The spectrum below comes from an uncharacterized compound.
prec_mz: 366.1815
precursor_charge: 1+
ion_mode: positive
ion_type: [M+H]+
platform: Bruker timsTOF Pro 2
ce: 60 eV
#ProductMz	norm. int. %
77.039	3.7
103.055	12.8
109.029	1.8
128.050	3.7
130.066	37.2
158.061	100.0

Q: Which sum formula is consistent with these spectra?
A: C21H23N3O3
Q: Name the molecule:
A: 2-methyl-N-[1-(1-methyl-1H-indole-3-carbonyl)piperidin-4-yl]furan-3-carboxamide
Q: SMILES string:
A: O=C(NC1CCN(C(=O)c2cn(C)c3ccccc23)CC1)c1ccoc1C
